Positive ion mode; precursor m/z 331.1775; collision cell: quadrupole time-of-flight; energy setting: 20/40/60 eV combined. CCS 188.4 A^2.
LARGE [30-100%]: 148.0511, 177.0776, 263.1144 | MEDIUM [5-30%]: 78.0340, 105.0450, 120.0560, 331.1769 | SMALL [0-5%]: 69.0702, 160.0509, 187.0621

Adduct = [M+H]+
Formula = C17H22N4O3
Name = 2-(cyclopentyloxy)-N-{[3-(pyridin-2-yl)-1,2,4-oxadiazol-5-yl]methyl}butanamide
Smiles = C1CCC(OC(CC)C(=O)NCc2nc(-c3ccccn3)no2)C1
